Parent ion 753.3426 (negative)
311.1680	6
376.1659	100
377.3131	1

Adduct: [2M-H]-
Neutral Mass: 377.1739
Formula: C22H23N3O3
Precursor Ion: C44H45N6O6-
Fragments: 376.1659 C22H22N3O3-
Instrument: Bruker timsTOF Pro 2
Collision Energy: 40 eV
Ccs: 278.8
